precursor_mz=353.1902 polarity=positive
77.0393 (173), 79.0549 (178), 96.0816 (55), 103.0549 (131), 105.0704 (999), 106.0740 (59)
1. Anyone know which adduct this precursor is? [M+H]+
2. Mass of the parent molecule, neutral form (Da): 352.1821
3. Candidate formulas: C16H22F2N6O (+1.7 ppm), C16H33O4PS (-2.3 ppm), C18H28N2O3S (+2.4 ppm); 46 CHNOPSFCl formulas within 10 ppm
4. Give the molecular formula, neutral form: C18H28N2O3S
5. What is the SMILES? C1C(CNC(=O)C(C)C)CCCN1S(=O)(=O)Cc1cccc(C)c1
6. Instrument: Bruker timsTOF Pro 2
7. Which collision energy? 60 eV
8. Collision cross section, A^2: 182.9
